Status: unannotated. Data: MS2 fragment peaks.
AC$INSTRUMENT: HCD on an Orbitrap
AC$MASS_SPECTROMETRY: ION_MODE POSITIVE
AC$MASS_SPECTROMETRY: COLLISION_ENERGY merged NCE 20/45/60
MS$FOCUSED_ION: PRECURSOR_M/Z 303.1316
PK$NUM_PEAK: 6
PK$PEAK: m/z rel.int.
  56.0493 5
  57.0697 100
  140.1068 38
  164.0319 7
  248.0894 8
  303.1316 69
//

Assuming [M+H]+, what neutral mass results? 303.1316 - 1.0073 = 302.1243 Da.
Candidates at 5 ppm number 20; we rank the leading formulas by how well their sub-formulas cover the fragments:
C14H17F3N2O2 +0.4 ppm, 100%
C12H14N8O2 +1.2 ppm, 100%
C12H22N4OS2 +2.7 ppm, 100%
C10H24FN2O3PS +4.6 ppm, 96%
C9H15FN8O3 -2.6 ppm, 91%
C12H14N8O2 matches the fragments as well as C14H17F3N2O2; still, the formula is C14H17F3N2O2 (+0.4 ppm, RDBE 6).
How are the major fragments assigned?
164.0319 C6H5F3NO+, loss of C8H13NO
140.1068 C8H14NO+, loss of C6H4F3NO
57.0697 C4H9+, loss of C10H9F3N2O2; butyl cation
56.0493 C3H6N+, loss of C11H12F3NO2
Annotation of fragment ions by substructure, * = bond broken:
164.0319 *Oc1ccnc(C(F)(F)F)c1
140.1068 *C1CN(C(=O)C(C)(C)C)C1
57.0697 *C(C)(C)C
56.0493 *C1CN(*)C1
This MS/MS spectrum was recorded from CC(C)(C)C(=O)N1CC(Oc2ccnc(C(F)(F)F)c2)C1, which has the formula C14H17F3N2O2.
